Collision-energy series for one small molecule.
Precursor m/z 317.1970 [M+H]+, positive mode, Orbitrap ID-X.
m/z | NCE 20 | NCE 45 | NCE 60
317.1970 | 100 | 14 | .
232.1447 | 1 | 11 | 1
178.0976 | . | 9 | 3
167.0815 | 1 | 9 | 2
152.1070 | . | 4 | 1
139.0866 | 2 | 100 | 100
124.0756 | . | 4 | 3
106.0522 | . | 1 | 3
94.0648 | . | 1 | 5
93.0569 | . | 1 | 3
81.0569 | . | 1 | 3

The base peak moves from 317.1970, C17H25N4O2+, at the lowest energy to 139.0866, C7H11N2O+, at the highest.
Assign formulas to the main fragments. 232.1447 C13H18N3O+, 139.0866 C7H11N2O+
Which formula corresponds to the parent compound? C17H24N4O2
Best-matching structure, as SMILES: CN(C)c1ccnc(C(=O)N2CCC(N3CCCC3=O)CC2)c1
